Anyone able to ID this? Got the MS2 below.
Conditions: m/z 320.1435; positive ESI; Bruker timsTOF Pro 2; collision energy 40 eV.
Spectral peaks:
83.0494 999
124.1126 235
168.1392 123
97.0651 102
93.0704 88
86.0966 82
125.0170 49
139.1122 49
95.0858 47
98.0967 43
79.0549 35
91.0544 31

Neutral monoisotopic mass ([M+H]+): 320.1435 - 1.0073 = 319.1362 Da
Entry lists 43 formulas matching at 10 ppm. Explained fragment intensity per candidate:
C9H21N9S2 +0.3 ppm, 100%
C11H16F3N7O -1.9 ppm, 100%
C16H21N3O2S +2.4 ppm, 100%
C13H20ClF2N5 -4.1 ppm, 100%
C11H22ClN7S +5.1 ppm, 100%
The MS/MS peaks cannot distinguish C16H21N3O2S from C9H21N9S2. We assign C16H21N3O2S (+2.4 ppm error, RDBE 8).
Breaking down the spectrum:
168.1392 C10H18NO+, loss of C6H4N2OS
125.0170 C5H5N2S+, loss of C11H17NO2
124.1126 C8H14N+, loss of C8H8N2O2S
97.0651 C6H9O+, loss of C10H13N3OS
93.0704 C7H9+, loss of C9H13N3O2S
86.0966 C5H12N+, loss of C11H10N2O2S
83.0494 C5H7O+, loss of C11H15N3OS
Parts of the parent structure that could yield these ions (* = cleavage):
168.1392 *CNC1C2CCCOC2C1(C)C
83.0494 *C1CCCOC1*
Formula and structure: C16H21N3O2S; CC1(C)C(NCc2nc(-c3ccsc3)no2)C2CCCOC21
